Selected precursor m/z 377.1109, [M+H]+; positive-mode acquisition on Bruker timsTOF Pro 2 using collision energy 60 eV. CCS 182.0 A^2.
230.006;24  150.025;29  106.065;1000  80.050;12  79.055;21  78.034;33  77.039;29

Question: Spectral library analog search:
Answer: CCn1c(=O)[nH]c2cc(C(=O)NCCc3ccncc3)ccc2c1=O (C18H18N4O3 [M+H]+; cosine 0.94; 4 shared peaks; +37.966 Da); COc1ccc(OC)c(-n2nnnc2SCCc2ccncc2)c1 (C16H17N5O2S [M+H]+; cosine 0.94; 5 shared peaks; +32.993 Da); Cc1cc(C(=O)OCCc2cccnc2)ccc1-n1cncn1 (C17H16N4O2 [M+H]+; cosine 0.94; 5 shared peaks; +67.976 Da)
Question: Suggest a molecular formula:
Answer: C17H20N4O2S2
Question: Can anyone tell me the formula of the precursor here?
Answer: C17H21N4O2S2+
Question: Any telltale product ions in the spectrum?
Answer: 77.039 = phenyl
Question: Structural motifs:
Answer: sulfonamide; thioether; benzene ring; pyridine; imidazole
Question: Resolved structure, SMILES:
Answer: CCCn1c(SCCc2ccncc2)nc2cc(S(N)(=O)=O)ccc21
Question: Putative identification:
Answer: 1-propyl-2-{[2-(pyridin-4-yl)ethyl]sulfanyl}-1H-1,3-benzodiazole-5-sulfonamide
